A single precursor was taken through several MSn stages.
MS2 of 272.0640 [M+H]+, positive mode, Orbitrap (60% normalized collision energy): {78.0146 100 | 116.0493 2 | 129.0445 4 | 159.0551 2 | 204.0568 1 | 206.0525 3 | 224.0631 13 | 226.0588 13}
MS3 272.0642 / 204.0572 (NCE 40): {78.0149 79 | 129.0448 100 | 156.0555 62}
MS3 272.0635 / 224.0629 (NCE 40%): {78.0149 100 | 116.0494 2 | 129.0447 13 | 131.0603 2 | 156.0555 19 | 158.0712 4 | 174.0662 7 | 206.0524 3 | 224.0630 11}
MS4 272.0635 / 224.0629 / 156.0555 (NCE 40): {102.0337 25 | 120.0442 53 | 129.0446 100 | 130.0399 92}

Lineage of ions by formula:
C11H9F3N3O2+, minus CH2F2O gives C10H7FN3O+
C11H9F3N3O2+, minus CHFO gives C10H8F2N3O+, minus CH2F2O gives C9H6N3+
formula: C11H8F3N3O2
smiles: O=C(O)CNc1nc(C(F)(F)F)nc2ccccc12
name: 2-{[2-(trifluoromethyl)quinazolin-4-yl]amino}acetic acid
